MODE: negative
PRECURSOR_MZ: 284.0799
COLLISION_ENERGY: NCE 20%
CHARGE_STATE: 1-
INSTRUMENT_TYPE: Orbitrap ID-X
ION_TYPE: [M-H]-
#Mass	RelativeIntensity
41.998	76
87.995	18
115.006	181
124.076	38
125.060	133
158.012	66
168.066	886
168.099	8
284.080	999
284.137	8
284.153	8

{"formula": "C12H16ClN3O3", "smiles": "Cn1ncc(Cl)c1C(=O)NC1CCC(C(=O)O)CC1", "name": "4-(4-chloro-1-methyl-1H-pyrazole-5-amido)cyclohexane-1-carboxylic acid"}
